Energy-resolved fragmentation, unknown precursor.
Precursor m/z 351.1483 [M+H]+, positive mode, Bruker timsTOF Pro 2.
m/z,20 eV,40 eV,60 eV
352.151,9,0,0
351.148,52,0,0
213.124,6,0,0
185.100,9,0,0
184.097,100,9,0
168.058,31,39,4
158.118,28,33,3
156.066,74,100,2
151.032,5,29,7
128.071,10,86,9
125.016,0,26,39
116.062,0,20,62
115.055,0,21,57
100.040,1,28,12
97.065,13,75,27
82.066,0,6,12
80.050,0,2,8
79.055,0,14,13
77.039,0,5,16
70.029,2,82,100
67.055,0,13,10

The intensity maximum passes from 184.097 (C9H14NO3+) at low energy to 70.029 (C3H4NO+) at high energy.
Q: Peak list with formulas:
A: 184.097 C9H14NO3+, 168.058 C9H11ClN+, 158.118 C8H16NO2+, 156.066 C7H10NO3+, 151.032 C9H8Cl+, 128.071 C6H10NO2+, 125.016 C7H6Cl+, 116.062 C9H8+
Q: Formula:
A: C18H23ClN2O3
Q: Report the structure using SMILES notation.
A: O=C(NC1CC1c1cccc(Cl)c1)N1CCOC2(CCOCC2)C1
Q: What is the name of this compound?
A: N-[(1R,2S)-2-(3-chlorophenyl)cyclopropyl]-1,9-dioxa-4-azaspiro[5.5]undecane-4-carboxamide
